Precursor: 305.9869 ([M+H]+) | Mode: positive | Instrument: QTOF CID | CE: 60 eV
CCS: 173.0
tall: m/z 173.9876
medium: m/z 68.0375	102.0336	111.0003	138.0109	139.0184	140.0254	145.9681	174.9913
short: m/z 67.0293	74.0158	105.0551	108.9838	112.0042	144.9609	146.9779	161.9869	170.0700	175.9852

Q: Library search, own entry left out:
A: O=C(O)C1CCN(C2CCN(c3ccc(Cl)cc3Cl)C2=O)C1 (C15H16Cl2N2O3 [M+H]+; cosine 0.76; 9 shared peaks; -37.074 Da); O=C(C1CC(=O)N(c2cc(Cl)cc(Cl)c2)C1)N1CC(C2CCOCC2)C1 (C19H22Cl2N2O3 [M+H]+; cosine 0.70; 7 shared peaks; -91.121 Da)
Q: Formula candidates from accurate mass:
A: C7H3F4NO8 (+0.5 ppm), C10H9Cl2N3O2S (+1.2 ppm), C14H5F2NOS2 (+5.1 ppm); 54 CHNOPSFCl formulas within 10 ppm
Q: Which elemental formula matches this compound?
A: C10H9Cl2N3O2S
Q: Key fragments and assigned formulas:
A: 173.9876 C7H6Cl2N+; 145.9681 C6H4Cl2+; 140.0254 C7H7ClN+; 111.0003 C6H4Cl+; 68.0375 C3H4N2+
Q: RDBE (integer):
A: 7
Q: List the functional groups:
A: aniline nitrogen, sulfonamide, benzene ring, pyrazole, aryl chloride
Q: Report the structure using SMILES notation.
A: CN(c1cc(Cl)cc(Cl)c1)S(=O)(=O)c1cn[nH]c1
